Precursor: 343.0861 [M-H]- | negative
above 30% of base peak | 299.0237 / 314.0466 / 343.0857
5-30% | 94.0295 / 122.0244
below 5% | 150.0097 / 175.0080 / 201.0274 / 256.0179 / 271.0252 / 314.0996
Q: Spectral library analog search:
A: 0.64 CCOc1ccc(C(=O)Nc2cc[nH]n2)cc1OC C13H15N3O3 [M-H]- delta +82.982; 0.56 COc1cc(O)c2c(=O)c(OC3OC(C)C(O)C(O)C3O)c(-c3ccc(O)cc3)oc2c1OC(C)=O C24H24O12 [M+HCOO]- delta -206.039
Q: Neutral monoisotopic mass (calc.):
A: 344.0928
Q: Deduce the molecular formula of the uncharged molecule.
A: C18H17ClN2O3
Q: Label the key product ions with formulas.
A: 314.0466 C16H11ClN2O3-, 299.0237 C15H8ClN2O3-
Q: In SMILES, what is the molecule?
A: c1(OCC)ccc(NC(=O)c2cc3ccc(Cl)cc3[nH]2)cc1OC
Q: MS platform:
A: Bruker timsTOF Pro 2
Q: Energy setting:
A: stepped 20/40/60 eV
Q: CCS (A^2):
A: 194.9
